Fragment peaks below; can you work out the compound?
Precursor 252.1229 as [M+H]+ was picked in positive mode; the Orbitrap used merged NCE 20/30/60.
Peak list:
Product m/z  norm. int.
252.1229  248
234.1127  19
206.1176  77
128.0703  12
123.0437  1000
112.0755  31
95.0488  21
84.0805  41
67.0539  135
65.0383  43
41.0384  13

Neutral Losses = CH2O2 (formic acid (or H2O + CO)) to 206.1176
Formula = C13H17NO4
Smiles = Cc1cc(C)c(C(=O)N2CCC(C)(C(=O)O)C2)o1
